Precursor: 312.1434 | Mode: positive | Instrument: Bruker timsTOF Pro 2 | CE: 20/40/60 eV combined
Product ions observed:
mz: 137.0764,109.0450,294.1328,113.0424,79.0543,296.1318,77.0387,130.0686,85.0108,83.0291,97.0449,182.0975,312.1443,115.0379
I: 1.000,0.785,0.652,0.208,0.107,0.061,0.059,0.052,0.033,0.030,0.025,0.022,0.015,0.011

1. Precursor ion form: [M+H]+
2. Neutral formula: C16H22FNO2S
3. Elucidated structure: CC(C)(C(=O)NCC1(O)CCSCC1)c1cccc(F)c1
4. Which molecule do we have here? 2-(3-fluorophenyl)-N-[(4-hydroxythian-4-yl)methyl]-2-methylpropanamide
